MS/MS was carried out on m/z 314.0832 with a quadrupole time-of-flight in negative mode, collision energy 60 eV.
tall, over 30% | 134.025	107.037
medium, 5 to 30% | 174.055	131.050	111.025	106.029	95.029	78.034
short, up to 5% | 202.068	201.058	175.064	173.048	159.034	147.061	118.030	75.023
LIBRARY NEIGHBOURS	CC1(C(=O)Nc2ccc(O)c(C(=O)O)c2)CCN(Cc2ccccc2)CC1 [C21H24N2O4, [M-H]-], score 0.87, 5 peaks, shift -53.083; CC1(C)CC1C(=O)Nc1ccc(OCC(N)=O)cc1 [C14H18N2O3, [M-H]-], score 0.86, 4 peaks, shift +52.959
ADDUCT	[M-H]-
NEUTRAL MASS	315.0907
FORMULA	C17H14FNO4
FRAGMENTS	175.064 C10H9NO2-, 174.055 C10H8NO2-, 134.025 C7H4NO2-, 111.025 C6H4FO-, 106.029 C6H4NO-, 95.029 C6H4F-, 78.034 C5H4N-
SMILES	O=C(O)C1(C(=O)Nc2ccc(Oc3cccc(F)c3)cc2)CC1
